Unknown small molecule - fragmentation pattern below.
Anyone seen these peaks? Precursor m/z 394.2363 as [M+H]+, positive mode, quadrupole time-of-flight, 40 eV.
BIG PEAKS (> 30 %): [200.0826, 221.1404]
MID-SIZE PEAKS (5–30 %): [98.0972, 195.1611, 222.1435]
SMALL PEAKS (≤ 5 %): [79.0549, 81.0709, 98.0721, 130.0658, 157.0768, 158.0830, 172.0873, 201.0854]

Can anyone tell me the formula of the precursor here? C21H28N7O+. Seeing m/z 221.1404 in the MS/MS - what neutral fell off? C10H11N3. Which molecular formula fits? C21H27N7O. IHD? 12. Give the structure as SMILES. Cc1nc(C)n(CC2CCCN(C(=O)Nc3cn(-c4ccccc4)nc3C)C2)n1.
